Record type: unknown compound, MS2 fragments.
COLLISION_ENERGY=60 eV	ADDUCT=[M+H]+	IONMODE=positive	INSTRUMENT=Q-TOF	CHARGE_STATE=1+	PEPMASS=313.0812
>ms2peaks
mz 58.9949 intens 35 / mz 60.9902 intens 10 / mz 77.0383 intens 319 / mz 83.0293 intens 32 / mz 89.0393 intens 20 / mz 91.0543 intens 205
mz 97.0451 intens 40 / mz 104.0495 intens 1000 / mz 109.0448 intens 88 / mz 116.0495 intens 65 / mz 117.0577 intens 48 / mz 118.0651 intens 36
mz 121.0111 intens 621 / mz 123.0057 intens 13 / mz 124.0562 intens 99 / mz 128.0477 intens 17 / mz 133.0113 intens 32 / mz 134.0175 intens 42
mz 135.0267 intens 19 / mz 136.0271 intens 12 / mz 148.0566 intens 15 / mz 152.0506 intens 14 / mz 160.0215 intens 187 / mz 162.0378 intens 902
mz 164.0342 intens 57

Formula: C17H13FN2OS
Smiles: Cc1ccc(F)cc1NC(=O)c1cnc(-c2ccccc2)s1
